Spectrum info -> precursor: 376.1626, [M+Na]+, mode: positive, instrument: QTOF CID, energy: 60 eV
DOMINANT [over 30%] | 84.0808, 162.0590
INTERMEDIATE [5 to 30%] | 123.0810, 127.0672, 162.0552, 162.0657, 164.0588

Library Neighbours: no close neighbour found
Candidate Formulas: C12H24F5N3O3 (-1.1 ppm), C20H23N3O3 (-1.6 ppm), C10H24FN9O2S (-6.8 ppm), C19H28ClNO3 (-6.8 ppm); 47 CHNOPSFCl formulas within 10 ppm
Formula: C20H23N3O3
Precursor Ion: C20H23N3NaO3+
Smiles: Cc1cc(C(=O)N2CCCCCC2c2ccc(C)o2)c2c(C)noc2n1
Name: 1-{3,6-dimethyl-[1,2]oxazolo[5,4-b]pyridine-4-carbonyl}-2-(5-methylfuran-2-yl)azepane
